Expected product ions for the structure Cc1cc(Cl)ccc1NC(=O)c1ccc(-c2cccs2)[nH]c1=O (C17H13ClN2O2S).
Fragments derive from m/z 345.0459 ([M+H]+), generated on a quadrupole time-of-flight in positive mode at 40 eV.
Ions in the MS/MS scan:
204.012 / 100
121.011 / 8
148.022 / 6
292.067 / 6
120.009 / 3
176.017 / 2
CCS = 261.4
